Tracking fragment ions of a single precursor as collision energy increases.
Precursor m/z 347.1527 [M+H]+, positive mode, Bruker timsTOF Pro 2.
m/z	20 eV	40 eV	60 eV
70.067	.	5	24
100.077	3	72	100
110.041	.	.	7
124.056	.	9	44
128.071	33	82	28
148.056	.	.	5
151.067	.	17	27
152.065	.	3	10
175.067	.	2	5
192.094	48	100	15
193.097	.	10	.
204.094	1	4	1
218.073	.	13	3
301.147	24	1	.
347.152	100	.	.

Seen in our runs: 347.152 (C17H20FN4O3+) tops the low-energy scan, 100.077 (C5H10NO+) tops the high-energy scan.
fragments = 301.147 C16H18FN4O+, 218.073 C11H9FN3O+, 192.094 C10H11FN3+, 128.071 C6H10NO2+, 100.077 C5H10NO+, 70.067 C4H8N+
formula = C17H19FN4O3
smiles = Cc1cc(NC(=O)CN2CCCC2C(=O)O)n(-c2ccc(F)cc2)n1
